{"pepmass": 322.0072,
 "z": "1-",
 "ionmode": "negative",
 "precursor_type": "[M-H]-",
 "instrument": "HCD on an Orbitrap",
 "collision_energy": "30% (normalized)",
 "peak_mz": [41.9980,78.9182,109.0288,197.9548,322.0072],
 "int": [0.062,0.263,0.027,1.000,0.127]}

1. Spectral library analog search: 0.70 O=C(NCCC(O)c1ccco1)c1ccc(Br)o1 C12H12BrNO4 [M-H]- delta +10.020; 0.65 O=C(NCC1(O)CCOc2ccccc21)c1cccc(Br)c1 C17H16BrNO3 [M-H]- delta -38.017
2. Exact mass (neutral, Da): 323.0157
3. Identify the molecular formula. C14H14BrNO3
4. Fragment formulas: 197.9548 C7H5BrNO-; 78.9182 Br-; 41.9980 CNO-
5. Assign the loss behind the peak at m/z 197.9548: C7H8O2
6. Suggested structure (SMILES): O=C(NCCC(O)c1ccoc1)c1cccc(Br)c1
